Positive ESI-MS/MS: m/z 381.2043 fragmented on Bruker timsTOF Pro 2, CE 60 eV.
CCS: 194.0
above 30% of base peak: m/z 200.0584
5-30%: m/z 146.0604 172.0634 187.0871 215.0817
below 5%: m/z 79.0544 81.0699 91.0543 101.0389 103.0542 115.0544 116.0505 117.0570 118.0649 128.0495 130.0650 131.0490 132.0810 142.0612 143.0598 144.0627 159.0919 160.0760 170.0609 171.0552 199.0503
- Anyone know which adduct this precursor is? [M+H]+
- What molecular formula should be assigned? C20H24N6O2
- Name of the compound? 1-[3-(2-methoxyphenyl)-1-methyl-1H-pyrazole-4-carbonyl]-4-[(1H-1,2,4-triazol-1-yl)methyl]piperidine
- SMILES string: COc1ccccc1-c1nn(C)cc1C(=O)N1CCC(Cn2cncn2)CC1
